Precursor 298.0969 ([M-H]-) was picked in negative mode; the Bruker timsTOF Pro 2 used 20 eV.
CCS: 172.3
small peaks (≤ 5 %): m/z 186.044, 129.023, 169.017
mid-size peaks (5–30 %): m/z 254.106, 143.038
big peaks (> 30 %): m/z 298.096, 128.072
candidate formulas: C12H10FN9 (-0.5 ppm), C14H13F4N3 (-1.3 ppm), C13H18ClN3O3 (+1.7 ppm), C9H16F3N5OS (+4.7 ppm); 34 CHNOPSFCl formulas within 10 ppm
formula: C13H18ClN3O3
neutral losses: CO2 (carbon dioxide) to 254.106
groups: carboxylic acid, amide, pyrazole, aryl chloride
name: 2-[2-(4-chloro-3,5-dimethyl-1H-pyrazol-1-yl)acetamido]-2-cyclopropylpropanoic acid
smiles: Cc1nn(CC(=O)NC(C)(C(=O)O)C2CC2)c(C)c1Cl
